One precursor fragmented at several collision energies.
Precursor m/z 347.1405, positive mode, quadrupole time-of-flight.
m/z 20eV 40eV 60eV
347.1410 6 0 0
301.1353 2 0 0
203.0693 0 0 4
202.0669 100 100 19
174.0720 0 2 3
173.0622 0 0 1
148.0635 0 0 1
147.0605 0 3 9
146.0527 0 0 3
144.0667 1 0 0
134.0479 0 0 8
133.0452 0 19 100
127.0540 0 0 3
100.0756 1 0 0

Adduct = [M+H]+
Fragments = 202.0669 C12H9FNO+
Formula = C18H19FN2O4
Smiles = Cn1c(C(=O)N2CCOC(C)(C(=O)O)C2)ccc1-c1ccc(F)cc1
